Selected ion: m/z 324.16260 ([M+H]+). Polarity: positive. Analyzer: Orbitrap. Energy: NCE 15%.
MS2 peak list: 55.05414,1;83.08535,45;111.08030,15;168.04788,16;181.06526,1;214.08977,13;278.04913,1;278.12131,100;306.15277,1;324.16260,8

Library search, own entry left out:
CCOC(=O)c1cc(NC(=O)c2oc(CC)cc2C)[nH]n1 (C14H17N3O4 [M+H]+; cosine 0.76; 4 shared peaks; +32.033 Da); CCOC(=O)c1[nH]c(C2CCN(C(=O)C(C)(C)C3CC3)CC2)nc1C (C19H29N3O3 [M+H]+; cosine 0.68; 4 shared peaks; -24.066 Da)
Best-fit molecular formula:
C17H25NO3S
Which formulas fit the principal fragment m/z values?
278.12131 C15H20NO2S+; 168.04788 C8H10NOS+; 83.08535 C6H11+
DBE:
6
Tentative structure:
CCOC(=O)c1cc(C(C)C)sc1NC(=O)C1CCCCC1
